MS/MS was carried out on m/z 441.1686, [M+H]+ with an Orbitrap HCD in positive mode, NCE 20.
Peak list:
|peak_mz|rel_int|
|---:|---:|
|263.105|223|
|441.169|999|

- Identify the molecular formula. C23H25ClN4O3
- Compute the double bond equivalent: 13
- SMILES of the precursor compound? COc1ccc(CC(=O)N2CCN(c3nccn3-c3cccc(Cl)c3)CC2)cc1OC
